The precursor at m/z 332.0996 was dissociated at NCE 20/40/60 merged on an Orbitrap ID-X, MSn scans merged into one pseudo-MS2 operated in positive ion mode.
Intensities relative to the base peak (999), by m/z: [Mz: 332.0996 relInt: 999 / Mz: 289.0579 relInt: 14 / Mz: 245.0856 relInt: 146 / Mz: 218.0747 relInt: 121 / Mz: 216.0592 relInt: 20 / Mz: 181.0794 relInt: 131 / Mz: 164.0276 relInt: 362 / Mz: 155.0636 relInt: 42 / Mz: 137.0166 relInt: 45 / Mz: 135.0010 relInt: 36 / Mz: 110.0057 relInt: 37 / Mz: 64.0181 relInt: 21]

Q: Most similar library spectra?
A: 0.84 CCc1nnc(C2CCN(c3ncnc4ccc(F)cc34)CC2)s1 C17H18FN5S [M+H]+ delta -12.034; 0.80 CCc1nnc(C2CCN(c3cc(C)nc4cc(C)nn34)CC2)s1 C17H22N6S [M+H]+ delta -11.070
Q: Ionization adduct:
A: [M+H]+
Q: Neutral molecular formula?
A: C15H17N5S2
Q: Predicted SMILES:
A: CCc1nnc(C2CCN(c3ncnc4ccsc34)CC2)s1
